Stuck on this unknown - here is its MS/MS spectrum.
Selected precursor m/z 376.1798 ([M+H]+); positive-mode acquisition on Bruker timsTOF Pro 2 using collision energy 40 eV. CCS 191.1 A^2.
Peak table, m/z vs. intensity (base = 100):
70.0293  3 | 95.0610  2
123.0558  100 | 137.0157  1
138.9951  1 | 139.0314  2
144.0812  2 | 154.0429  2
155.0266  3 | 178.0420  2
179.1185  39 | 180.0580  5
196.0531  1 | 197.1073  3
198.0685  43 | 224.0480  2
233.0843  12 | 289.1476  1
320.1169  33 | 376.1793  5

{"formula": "C20H26ClN3O2", "groups": "amide, benzene ring, morpholine, pyrazole, aryl chloride", "smiles": "c1(Cl)ccccc1C1CN(C(=O)c2cnn(CC(C)C)c2CC)CCO1", "name": "2-(2-chlorophenyl)-4-[5-ethyl-1-(2-methylpropyl)-1H-pyrazole-4-carbonyl]morpholine"}
